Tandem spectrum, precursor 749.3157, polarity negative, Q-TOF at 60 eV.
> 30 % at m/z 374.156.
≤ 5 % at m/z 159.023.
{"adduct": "[2M-H]-", "neutral_mass": "375.1617", "formula": "C19H25N3O3S", "fragments": "159.023 C5H7N2O2S-", "groups": "amide; sulfonamide; benzene ring; piperidine", "smiles": "Cn1cc(S(N)(=O)=O)cc1C(=O)N1CCC(CCc2ccccc2)CC1"}
